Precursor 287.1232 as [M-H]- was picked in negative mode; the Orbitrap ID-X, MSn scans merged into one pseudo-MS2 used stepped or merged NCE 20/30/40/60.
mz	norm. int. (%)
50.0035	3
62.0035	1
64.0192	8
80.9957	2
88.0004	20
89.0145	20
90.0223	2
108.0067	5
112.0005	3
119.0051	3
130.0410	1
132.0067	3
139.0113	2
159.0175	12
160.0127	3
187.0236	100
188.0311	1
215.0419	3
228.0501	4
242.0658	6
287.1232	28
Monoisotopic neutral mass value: 288.1310. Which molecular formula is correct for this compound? C11H15F3N6. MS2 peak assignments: 242.0658 C9H7F3N5-, 228.0501 C8H5F3N5-, 187.0236 C6H2F3N4-. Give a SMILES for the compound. CCN(C)CCNc1ccc2nnc(C(F)(F)F)n2n1.
